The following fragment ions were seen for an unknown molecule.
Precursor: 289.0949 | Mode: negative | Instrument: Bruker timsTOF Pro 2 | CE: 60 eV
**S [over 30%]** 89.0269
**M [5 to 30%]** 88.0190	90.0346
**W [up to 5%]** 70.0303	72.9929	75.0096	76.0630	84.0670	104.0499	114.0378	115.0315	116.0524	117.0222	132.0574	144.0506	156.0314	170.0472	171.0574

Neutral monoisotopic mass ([M-H]-): 289.0949 + 1.0073 = 290.1022 Da
Within 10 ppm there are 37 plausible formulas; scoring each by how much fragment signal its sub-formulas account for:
C10H15FN4O5 -1.6 ppm, 94%
C13H14N4O4 +2.3 ppm, 97%
C11H19N2O5P -3.4 ppm, 94%
C10H18N4O4S -9.3 ppm, 93%
Best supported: C13H14N4O4, mass error +2.3 ppm, RDBE 9.
Fragment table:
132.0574 C7H6N3-, loss of C6H7NO4
115.0315 C7H3N2-, loss of C6H10N2O4
This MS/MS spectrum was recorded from Cn1nnc2cc(C(=O)NC3CCOC3C(=O)O)ccc21, which has the formula C13H14N4O4.
